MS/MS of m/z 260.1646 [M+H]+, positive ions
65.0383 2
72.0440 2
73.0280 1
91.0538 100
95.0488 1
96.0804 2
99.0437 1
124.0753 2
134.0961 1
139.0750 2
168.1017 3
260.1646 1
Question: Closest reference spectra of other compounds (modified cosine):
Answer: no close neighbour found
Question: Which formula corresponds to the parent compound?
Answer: C16H21NO2
Question: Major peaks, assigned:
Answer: 91.0538 C7H7+
Question: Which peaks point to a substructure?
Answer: 91.0538 = benzyl/tropylium
Question: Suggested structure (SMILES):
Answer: c1ccc(CN2CC3CCC(C2)C32OCCO2)cc1
Question: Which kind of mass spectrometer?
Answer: Orbitrap ID-X
Question: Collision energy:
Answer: NCE 60
